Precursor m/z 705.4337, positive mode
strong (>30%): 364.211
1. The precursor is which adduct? [2M+Na]+
2. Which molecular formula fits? C19H27N5O
3. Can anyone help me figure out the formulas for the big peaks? 364.211 C19H27N5NaO+
4. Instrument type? Bruker timsTOF Pro 2
5. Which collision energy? 40 eV
6. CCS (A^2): 257.4
